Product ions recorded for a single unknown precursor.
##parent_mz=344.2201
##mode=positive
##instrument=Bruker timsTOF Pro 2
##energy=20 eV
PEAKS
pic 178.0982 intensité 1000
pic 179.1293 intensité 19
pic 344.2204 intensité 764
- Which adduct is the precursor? [M+H]+
- Neutral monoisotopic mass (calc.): 343.2121
- Formula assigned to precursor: C17H26N7O+
- Peak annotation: 178.0982 C9H12N3O+
- Fragment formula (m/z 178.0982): C9H12N3O+
- Interpret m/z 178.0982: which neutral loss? C8H14N4
- Formula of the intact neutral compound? C17H25N7O
- double_bond_equivalents: 9
- What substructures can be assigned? secondary amine, morpholine, pyrimidine
- Structure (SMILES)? CCc1nc2n(n1)CC(NCc1cnc(N3CCOCC3)nc1)CC2
